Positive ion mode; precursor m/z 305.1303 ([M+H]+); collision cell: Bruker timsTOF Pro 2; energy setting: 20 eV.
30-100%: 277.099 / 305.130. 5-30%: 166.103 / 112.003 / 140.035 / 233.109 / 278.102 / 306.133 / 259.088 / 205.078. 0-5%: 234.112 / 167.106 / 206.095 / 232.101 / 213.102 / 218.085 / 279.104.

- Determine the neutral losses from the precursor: C2H4 (ethylene) to 277.099; C2H6O (ethanol) to 259.088
- Which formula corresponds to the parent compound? C16H17FN2O3
- Which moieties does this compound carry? amide; benzene ring; aryl fluoride
- Structure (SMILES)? CCOc1nc(C(=O)N2CCCc3ccc(F)c(C)c32)co1
- Chemical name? 1-(2-ethoxy-1,3-oxazole-4-carbonyl)-7-fluoro-8-methyl-1,2,3,4-tetrahydroquinoline
